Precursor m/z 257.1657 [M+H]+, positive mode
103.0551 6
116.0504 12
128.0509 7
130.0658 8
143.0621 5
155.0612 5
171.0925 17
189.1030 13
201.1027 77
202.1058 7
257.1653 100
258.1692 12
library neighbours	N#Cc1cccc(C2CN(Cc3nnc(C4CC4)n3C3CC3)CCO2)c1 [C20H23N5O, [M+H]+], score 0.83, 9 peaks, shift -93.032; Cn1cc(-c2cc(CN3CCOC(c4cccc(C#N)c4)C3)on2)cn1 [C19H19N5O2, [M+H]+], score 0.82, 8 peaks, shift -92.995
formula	C16H20N2O
precursor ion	C16H21N2O+
groups	tertiary amine, nitrile, benzene ring, morpholine
smiles	N#Cc1cccc(C2CN(CCC3CC3)CCO2)c1
name	3-[4-(2-cyclopropylethyl)morpholin-2-yl]benzonitrile
instrument	Bruker timsTOF Pro 2
collision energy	20/40/60 eV combined
ccs	168.6
